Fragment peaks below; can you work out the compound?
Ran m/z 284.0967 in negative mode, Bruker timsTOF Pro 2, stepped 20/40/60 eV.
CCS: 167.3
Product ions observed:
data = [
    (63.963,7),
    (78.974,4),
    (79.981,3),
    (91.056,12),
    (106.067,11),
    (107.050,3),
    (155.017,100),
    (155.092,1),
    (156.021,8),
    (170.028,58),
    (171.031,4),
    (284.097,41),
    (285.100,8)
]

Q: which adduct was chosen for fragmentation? [M-H]-
Formula: C13H19NO4S
Elucidated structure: Cc1ccc(S(=O)(=O)NC(CC(C)C)C(=O)O)cc1
